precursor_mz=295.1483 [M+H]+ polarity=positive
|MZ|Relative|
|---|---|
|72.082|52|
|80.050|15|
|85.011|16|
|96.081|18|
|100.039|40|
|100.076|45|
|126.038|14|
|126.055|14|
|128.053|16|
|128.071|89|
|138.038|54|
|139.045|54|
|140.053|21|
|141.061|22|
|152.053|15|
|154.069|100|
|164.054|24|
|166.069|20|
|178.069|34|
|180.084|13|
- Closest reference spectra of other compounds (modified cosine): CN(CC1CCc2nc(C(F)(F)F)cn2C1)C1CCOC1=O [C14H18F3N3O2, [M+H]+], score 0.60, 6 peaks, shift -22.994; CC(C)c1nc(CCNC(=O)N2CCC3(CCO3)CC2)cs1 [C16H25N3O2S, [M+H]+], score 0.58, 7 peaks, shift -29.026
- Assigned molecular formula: C15H22N2O2S
- Can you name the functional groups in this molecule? lactone; tertiary amine; piperidine; thiazole
- Structure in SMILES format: CC(C)c1csc(C2CCCN(C3CCOC3=O)C2)n1
- Which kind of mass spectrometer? Bruker timsTOF Pro 2
- Which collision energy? 60 eV
- CCS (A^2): 163.3
